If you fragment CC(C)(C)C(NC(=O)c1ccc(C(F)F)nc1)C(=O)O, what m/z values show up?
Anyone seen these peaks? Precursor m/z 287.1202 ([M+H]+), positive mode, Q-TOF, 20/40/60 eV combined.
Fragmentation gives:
S, >30%: [241.1159 [C12H15F2N2O+]; 287.1210 [C13H17F2N2O3+]]
M, 5-30%: [109.0326 [C6H4FN+]; 110.0404 [C6H5FN+]; 125.0514 [C6H6FN2+]; 128.0313 [C6H4F2N+]; 129.0390 [C6H5F2N+]; 153.0463 [C7H6FN2O+]; 156.0262 [C7H4F2NO+]; 158.0418 [C7H6F2NO+]; 173.0529 [C7H7F2N2O+]; 198.0644]
W, <5%: [137.0277 [C7H4FNO+]; 185.0530 [C8H7F2N2O+]]
